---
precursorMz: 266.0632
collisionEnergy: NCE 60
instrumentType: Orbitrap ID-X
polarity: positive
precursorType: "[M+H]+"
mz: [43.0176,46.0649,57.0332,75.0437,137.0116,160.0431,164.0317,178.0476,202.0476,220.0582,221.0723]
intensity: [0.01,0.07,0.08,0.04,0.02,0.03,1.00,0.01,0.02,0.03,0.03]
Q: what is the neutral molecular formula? C10H10F3NO4. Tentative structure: CC(O)(Cn1cc(C(F)(F)F)ccc1=O)C(=O)O.
